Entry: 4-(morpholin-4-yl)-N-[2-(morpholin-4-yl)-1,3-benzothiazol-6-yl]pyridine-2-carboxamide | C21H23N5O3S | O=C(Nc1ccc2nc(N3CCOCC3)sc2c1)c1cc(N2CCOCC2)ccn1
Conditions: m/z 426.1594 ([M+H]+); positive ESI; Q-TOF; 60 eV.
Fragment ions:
80.050: 9 / 92.049: 13 / 106.065: 6 / 119.061: 11 / 133.076: 6 / 135.055: 6 / 135.092: 12 / 137.072: 7 / 162.025: 13 / 162.037: 6 / 163.087: 100 / 165.103: 14 / 218.041: 32 / 262.065: 34 / 408.149: 13
CCS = 198.5
